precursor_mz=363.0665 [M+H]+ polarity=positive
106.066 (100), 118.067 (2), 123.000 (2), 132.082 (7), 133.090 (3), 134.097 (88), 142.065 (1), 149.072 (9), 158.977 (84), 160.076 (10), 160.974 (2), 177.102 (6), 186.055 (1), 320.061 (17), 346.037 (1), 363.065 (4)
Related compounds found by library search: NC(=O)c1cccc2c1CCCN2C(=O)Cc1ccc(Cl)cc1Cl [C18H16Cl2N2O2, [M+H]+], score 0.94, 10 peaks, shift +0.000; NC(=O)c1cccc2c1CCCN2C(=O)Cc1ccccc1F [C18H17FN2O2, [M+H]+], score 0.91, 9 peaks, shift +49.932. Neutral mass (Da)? 362.0589. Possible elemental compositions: C18H16Cl2N2O2 (+0.9 ppm), C14H8F2N6O4 (+4.7 ppm), C10H11FN6O8 (-8.3 ppm); 155 CHNOPSFCl formulas within 10 ppm. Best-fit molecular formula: C18H16Cl2N2O2. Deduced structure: NC(=O)c1cccc2c1CCCN2C(=O)Cc1ccc(Cl)c(Cl)c1. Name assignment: 1-[2-(3,4-dichlorophenyl)acetyl]-1,2,3,4-tetrahydroquinoline-5-carboxamide. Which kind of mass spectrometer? Bruker timsTOF Pro 2. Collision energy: 40 eV. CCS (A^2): 251.3.
